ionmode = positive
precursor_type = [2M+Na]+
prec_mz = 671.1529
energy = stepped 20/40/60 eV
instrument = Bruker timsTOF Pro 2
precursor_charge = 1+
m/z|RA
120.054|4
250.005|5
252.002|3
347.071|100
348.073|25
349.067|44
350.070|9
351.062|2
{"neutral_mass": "324.0812", "formula": "C14H17ClN4OS", "fragments": "120.054 C4H7N3Na+", "rdbe": "8", "smiles": "Cc1cc(C)c(NC(=O)CSc2nnc(C)n2C)c(Cl)c1"}
